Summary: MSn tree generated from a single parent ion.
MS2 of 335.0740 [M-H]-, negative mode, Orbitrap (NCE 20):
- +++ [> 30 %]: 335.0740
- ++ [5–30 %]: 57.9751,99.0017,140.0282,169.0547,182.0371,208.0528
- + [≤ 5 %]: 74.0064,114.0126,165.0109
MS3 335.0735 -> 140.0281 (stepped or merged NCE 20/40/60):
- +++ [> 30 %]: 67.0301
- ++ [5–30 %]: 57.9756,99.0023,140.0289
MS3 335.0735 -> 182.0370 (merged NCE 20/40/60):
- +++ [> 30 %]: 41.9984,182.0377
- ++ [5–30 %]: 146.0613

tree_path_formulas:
C15H16ClN4OS- -(C10H10ClNO)-> C5H6N3S-
C15H16ClN4OS- -(C6H7N3S)-> C9H9ClNO-
{"formula": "C15H17ClN4OS", "smiles": "Cc1nnc(N2CC(NC(=O)CCc3cccc(Cl)c3)C2)s1"}
